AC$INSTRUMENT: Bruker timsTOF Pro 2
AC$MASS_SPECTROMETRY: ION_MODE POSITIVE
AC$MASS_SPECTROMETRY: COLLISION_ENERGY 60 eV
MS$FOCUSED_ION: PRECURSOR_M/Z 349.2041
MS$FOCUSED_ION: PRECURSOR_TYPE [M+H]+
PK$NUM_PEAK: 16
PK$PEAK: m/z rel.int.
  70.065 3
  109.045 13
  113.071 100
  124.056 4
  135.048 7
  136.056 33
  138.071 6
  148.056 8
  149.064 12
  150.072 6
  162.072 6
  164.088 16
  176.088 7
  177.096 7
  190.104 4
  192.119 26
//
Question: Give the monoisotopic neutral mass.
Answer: 348.1962
Question: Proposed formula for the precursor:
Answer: C18H26FN4O2+
Question: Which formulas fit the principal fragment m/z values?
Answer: 192.119 C12H15FN+; 164.088 C10H11FN+; 149.064 C9H8FN+; 148.056 C9H7FN+; 136.056 C8H7FN+; 135.048 C8H6FN+; 113.071 C5H9N2O+; 109.045 C7H6F+
Question: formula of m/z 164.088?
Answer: C10H11FN+
Question: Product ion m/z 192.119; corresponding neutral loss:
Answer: C6H11N3O2
Question: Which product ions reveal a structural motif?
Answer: 109.045 = fluorobenzyl
Question: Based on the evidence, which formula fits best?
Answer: C18H25FN4O2
Question: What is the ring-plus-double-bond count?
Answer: 8
Question: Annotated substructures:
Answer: amide; aniline nitrogen; urea; benzene ring; piperidine; aryl fluoride
Question: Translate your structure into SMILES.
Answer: Cc1cc(F)ccc1N1CCCC(NC(=O)CN2CCCNC2=O)C1
